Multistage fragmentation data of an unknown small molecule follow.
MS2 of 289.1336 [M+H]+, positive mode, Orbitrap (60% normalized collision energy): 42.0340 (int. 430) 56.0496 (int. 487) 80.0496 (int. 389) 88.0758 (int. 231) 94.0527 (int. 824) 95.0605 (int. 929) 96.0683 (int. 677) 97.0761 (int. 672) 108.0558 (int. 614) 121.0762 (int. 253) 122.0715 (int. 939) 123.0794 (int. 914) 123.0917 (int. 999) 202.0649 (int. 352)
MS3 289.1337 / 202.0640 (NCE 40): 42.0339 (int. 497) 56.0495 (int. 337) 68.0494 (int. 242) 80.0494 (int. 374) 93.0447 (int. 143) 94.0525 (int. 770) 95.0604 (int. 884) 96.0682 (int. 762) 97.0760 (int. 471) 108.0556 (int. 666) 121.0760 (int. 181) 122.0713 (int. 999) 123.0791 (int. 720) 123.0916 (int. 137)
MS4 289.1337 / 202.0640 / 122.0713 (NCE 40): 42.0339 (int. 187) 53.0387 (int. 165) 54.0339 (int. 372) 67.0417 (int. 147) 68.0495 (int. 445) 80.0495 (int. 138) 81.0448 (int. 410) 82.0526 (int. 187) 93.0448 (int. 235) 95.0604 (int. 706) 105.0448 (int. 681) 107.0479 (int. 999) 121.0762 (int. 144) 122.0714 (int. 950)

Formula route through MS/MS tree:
C11H21N4O3S+, minus C4H9NO gives C7H12N3O2S+, minus CH4O2S gives C6H8N3+
Q: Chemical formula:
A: C11H20N4O3S
Q: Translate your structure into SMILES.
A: Cc1nn(C)cc1C(C)NS(=O)(=O)N1CCOCC1
